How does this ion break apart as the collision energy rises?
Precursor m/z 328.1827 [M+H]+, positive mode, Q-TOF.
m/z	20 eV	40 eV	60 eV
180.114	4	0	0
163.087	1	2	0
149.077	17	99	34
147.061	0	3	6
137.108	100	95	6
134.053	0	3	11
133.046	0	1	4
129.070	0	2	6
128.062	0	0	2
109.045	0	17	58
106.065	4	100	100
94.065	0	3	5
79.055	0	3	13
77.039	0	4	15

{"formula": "C19H22FN3O", "name": "1-(6-fluoro-1,2,3,4-tetrahydronaphthalen-1-yl)-3-methyl-3-[(5-methylpyridin-2-yl)methyl]urea", "smiles": "Cc1ccc(CN(C)C(=O)NC2CCCc3cc(F)ccc32)nc1"}
